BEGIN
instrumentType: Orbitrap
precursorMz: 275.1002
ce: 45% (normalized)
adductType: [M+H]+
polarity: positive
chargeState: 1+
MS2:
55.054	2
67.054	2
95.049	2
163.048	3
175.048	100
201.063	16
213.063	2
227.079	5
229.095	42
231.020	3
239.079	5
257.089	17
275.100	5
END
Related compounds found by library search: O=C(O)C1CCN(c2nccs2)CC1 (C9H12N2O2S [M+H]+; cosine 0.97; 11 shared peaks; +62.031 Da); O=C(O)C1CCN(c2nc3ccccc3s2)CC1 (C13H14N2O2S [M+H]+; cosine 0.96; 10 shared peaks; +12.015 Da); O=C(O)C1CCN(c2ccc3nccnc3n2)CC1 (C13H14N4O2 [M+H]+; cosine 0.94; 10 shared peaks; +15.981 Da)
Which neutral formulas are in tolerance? C12H13F3N2O2 (0.0 ppm), C9H14F4N2O3 (-4.1 ppm), C8H20FN2O3PS (+4.7 ppm); 15 CHNOPSFCl formulas within 5 ppm
What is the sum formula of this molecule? C12H13F3N2O2
Give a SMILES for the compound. C1CC(C(=O)O)CCN1c1ccc(C(F)(F)F)cn1
